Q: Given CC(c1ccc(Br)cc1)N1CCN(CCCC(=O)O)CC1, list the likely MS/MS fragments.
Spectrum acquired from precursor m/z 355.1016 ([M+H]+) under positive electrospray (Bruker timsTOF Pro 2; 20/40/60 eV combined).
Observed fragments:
    104.062; 100
    173.129; 71
    182.981; 54
    355.102; 29
    103.055; 13
    78.047; 11
    155.119; 11
    87.044; 8
    112.076; 7
    177.092; 5
    171.114; 5
CCS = 180.1
